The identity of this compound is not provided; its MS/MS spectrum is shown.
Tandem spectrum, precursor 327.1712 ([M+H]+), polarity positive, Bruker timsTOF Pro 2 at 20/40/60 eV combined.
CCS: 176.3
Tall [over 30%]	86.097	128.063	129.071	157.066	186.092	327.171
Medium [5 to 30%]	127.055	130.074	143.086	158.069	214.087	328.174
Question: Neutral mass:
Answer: 326.1630
Question: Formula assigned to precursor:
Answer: C19H23N2O3+
Question: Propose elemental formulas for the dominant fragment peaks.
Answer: 214.087 C13H12NO2+; 186.092 C12H12NO+; 157.066 C11H9O+; 143.086 C11H11+; 129.071 C10H9+; 128.063 C10H8+; 127.055 C10H7+; 86.097 C5H12N+
Question: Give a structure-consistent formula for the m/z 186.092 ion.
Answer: C12H12NO+
Question: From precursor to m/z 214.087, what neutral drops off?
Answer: C6H11NO
Question: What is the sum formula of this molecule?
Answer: C19H22N2O3
Question: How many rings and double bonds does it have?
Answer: 10
Question: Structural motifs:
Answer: amide, imide, benzene ring, piperidine
Question: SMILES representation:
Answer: O=C(CN1C(=O)CC2(CCc3ccccc32)C1=O)N1CCCCC1
